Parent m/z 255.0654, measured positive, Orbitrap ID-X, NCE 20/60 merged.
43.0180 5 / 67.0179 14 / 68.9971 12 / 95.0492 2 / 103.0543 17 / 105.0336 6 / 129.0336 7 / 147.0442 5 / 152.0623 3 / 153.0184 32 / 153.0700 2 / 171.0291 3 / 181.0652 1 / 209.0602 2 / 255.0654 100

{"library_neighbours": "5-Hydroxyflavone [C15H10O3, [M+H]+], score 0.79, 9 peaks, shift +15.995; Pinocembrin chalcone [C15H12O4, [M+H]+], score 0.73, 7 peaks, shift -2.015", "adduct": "[M+H]+", "formula": "C15H10O4", "fragments": "153.0184 C7H5O4+", "class": "Flavones", "np_class": "Shikimates and Phenylpropanoids > Flavonoids", "smiles": "c1ccccc1-c1cc(=O)c2c(O)cc(O)cc2o1", "name": "chrysin", "reported_from": "Scutellaria baicalensis, Scutellaria lateriflora, Vicia faba, Scutellaria orientalis, among others"}
